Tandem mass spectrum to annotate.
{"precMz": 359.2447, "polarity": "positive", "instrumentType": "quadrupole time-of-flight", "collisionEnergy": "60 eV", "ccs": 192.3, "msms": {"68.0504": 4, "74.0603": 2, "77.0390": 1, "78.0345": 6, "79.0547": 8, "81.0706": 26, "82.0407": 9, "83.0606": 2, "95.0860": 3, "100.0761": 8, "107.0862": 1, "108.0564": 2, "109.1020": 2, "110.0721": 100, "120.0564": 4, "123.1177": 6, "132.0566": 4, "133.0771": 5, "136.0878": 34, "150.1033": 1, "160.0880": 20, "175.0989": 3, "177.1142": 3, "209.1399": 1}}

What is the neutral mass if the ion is [M+H]+? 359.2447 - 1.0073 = 358.2374 Da.
formula_candidates=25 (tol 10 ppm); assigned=C20H30N4O2; error=+1.5 ppm; rdbe=8
Fragment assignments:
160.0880 C9H10N3+, loss of C11H21NO2
136.0878 C7H10N3+, loss of C13H21NO2
110.0721 C5H8N3+, loss of C15H23NO2
82.0407 C3H4N3+, loss of C17H27NO2
81.0706 C6H9+, loss of C14H22N4O2
Solution: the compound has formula C20H30N4O2 and SMILES COC1CC(c2nc(C3CC3)n[nH]2)N(C(=O)C=C2CCC(C)(C)CC2)C1.
